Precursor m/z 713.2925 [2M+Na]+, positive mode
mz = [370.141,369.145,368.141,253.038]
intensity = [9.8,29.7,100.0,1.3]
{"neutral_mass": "345.1511", "formula": "C18H23N3O2S", "smiles": "c1(-c2ccccc2)nc(CCNC(=O)N2CC(C)C(CO)C2)cs1", "instrument": "Bruker timsTOF Pro 2", "collision_energy": "stepped 20/40/60 eV", "ccs": "259.1"}
